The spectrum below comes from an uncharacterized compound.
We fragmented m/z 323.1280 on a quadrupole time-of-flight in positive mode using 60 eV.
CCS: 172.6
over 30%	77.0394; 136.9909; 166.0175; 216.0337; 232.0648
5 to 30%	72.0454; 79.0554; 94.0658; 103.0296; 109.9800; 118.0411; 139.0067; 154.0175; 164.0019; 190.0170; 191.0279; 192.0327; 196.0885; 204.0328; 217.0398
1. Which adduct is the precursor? [M+H]+
2. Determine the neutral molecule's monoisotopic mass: 322.1197
3. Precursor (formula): C15H20ClN4O2+
4. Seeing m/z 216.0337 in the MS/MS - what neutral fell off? C4H13NO2
5. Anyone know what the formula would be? C15H19ClN4O2
6. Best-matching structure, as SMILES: CN(C)C(=O)CC1(O)CCCN(c2ncc(C#N)cc2Cl)C1
